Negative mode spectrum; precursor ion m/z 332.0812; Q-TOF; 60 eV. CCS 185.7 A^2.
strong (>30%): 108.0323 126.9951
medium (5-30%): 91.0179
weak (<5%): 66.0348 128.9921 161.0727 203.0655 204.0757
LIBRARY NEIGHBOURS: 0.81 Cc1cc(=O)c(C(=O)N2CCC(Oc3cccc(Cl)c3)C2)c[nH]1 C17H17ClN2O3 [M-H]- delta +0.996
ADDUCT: [M-H]-
CANDIDATE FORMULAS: C16H16ClN3O3 (+1.4 ppm), C10H20FNO8S (-2.7 ppm), C11H25Cl2N3S2 (+5.3 ppm); 73 CHNOPSFCl formulas within 10 ppm
FORMULA: C16H16ClN3O3
PRECURSOR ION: C16H15ClN3O3-
FRAGMENTS: 161.0727 C9H9N2O-, 126.9951 C6H4ClO-, 91.0179 C6H3O-
GROUPS: amide, benzene ring, pyrrolidine, aryl chloride
SMILES: NC(=O)c1c[nH]c(C(=O)N2CCC(Oc3cccc(Cl)c3)C2)c1
